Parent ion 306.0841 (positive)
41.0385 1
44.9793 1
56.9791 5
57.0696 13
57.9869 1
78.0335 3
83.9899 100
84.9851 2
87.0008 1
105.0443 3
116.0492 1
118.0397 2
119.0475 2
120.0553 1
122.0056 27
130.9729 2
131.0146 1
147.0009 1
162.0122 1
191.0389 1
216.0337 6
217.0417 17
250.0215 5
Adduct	[M+H]+
Formula	C13H15N5S2
Fragments	217.0417 C9H7N5S+, 216.0337 C9H6N5S+, 57.0696 C4H9+
Diagnostic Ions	57.0696 = butyl cation
Groups	thioether; pyridine
Smiles	CC(C)(C)SCc1nnc2sc(-c3cccnc3)nn12
Instrument	Orbitrap ID-X
Collision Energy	NCE 60
